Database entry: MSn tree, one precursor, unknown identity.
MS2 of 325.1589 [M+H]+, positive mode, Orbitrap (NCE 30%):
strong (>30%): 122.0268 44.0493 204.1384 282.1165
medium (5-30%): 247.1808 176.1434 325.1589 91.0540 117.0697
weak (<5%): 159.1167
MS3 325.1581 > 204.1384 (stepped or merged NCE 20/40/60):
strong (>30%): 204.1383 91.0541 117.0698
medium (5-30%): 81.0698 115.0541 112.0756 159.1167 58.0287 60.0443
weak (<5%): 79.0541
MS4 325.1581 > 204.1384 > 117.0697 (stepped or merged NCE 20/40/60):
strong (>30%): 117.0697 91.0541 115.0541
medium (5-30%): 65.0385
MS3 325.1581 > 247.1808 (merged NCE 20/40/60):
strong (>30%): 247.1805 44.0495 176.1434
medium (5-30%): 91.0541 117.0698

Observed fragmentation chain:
C16H25N2O3S+ -(C3H7NO2S)-> C13H18NO+ -(C4H9NO)-> C9H9+
C16H25N2O3S+ -(CH2O2S)-> C15H23N2O+
Formula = C16H24N2O3S
Smiles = CN(CC(=O)N1CCCCC(c2ccccc2)C1)S(C)(=O)=O
